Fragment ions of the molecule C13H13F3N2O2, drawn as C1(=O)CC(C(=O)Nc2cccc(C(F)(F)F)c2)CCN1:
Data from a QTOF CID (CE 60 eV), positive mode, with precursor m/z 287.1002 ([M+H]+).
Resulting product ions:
# > 30 %
70.0648 80.0499 98.0602 145.0265
# 5–30 %
69.0330 93.0574 145.0229 160.0387
Collision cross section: 168.8
